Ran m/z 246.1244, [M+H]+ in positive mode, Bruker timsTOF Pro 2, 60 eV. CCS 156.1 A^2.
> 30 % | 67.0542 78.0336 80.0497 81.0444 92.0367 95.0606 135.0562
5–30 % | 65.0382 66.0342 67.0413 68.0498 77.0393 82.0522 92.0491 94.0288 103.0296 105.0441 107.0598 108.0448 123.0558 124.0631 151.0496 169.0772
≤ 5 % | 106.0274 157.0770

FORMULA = C13H15N3O2
SMILES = Cn1cccc(NC(=O)C2(C#N)CCCC2)c1=O
